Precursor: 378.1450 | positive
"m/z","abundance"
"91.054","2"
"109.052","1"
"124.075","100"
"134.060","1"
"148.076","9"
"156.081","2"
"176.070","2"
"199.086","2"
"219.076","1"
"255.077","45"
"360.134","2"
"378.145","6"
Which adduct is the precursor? [M+H]+
Give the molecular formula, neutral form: C21H19N3O4
RDBE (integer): 14
Likely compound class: Amino acids, peptides, and analogues
What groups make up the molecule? amide; lactam; benzene ring
SMILES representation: CN1C(=O)C(NC(=O)c2cc(Cc3ccccc3)on2)COc2ccccc21
Instrument: Orbitrap ID-X
Collision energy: NCE 20%
